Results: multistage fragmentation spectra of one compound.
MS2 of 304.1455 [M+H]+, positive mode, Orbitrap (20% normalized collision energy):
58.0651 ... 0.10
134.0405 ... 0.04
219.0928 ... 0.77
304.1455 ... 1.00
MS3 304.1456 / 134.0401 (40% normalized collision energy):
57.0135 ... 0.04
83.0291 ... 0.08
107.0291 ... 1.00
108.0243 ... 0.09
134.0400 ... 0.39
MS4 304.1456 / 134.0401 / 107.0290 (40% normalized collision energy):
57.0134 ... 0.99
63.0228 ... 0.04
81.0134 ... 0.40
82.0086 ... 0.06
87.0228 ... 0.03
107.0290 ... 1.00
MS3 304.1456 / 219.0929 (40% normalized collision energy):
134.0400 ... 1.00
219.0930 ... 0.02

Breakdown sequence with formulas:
C16H19FN3O2+, minus C8H14N2O2 gives C8H5FN+, minus CHN gives C7H4F+
C16H19FN3O2+, minus C4H7NO gives C12H12FN2O+
Q: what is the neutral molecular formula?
C16H18FN3O2
Report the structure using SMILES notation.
c1c(C#N)ccc(CN2CCOC(C(=O)NC3CC3)C2)c1F
